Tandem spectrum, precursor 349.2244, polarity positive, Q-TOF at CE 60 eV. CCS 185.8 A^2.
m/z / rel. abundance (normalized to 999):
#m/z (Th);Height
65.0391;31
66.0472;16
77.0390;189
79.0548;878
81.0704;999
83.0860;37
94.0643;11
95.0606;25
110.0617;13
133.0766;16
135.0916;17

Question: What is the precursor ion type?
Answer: [M+H]+
Question: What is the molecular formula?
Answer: C18H28N4O3
Question: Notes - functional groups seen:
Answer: amide, methoxy, pyrrolidine, pyrazole
Question: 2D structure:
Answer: C(COC)C1(C(=O)N2CC(C(=O)NC)C(c3cnn(C)c3)C2)CCC1
